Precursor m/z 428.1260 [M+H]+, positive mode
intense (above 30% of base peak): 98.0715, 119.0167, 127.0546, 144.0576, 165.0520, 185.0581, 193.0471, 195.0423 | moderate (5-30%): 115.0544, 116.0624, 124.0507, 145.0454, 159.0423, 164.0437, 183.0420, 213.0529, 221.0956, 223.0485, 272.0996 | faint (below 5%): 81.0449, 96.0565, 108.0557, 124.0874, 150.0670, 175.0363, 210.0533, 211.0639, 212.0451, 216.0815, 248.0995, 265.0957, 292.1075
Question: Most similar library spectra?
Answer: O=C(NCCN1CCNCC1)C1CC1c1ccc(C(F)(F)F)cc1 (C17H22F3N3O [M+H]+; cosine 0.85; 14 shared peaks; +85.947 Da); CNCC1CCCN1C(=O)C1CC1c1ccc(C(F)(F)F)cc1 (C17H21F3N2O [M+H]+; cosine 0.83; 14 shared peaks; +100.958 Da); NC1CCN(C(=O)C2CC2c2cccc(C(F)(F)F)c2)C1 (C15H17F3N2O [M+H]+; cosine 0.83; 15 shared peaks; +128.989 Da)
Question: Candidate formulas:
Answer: C19H20F3N3O3S (+2.3 ppm), C24H17N3O5 (+4.5 ppm), C10H19F5N7O4P (+7.2 ppm), C10H22Cl2F3N9O2 (-9.0 ppm); 219 CHNOPSFCl formulas within 10 ppm
Question: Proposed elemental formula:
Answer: C19H20F3N3O3S
Question: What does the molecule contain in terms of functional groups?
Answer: amide, sulfone, benzene ring, pyrazole, trifluoromethyl
Question: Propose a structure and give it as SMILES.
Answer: Cc1cc(NC(=O)C2CC2c2ccc(C(F)(F)F)cc2)n(C2CCS(=O)(=O)C2)n1
Question: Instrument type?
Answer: Bruker timsTOF Pro 2
Question: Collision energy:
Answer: 60 eV
Question: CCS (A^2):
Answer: 207.5
